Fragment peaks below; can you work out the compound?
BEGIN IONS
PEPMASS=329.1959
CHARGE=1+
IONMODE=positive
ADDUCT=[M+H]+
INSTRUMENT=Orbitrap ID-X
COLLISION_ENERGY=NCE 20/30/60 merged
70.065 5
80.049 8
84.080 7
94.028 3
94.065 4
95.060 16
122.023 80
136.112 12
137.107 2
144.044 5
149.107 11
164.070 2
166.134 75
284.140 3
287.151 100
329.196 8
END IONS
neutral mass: 328.1899
neutral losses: C3H6 (propene) to 287.151
formula: C18H24N4O2
smiles: CC(C)Oc1ccc(C(=O)N2CCCC(c3cnn(C)c3)C2)cn1
